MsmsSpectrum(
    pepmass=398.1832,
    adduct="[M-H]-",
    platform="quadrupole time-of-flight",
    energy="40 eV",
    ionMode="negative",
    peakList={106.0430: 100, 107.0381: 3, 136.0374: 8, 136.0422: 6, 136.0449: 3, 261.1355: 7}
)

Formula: C20H25N5O4
Rdbe: 11
Groups: amide, nitro, benzene ring, pyrazole
Smiles: Cc1cccc(C(=O)NCC2CCn3ncc(C(=O)NC(C)C)c3C2)c1[N+](=O)[O-]
